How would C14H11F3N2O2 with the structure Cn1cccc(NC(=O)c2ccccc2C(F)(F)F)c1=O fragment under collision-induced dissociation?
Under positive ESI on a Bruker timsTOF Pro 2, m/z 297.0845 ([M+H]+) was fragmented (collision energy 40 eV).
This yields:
145.0266|67
173.0217|100
279.0746|24
CCS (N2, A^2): 156.3
